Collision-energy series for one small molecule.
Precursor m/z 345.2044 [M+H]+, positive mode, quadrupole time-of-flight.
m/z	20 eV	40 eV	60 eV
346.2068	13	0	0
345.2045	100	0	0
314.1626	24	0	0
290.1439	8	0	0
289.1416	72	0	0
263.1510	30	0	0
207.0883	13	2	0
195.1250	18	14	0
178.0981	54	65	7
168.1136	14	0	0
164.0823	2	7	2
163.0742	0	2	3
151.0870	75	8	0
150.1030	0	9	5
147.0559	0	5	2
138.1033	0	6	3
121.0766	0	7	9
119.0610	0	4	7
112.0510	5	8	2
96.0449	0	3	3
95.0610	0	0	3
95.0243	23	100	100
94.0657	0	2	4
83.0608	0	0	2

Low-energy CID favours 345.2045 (C17H25N6O2+), whereas high-energy CID favours 95.0243 (C4H3N2O+).
1. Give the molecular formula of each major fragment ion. 314.1626 C16H20N5O2+; 289.1416 C13H17N6O2+; 263.1510 C13H19N4O2+; 207.0883 C9H11N4O2+; 195.1250 C9H15N4O+; 178.0981 C9H12N3O+; 168.1136 C8H14N3O+; 151.0870 C8H11N2O+
2. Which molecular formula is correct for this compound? C17H24N6O2
3. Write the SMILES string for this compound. CN1C(=O)CC(NC(=O)c2cnn(C(C)(C)C)c2)C1c1ccnn1C
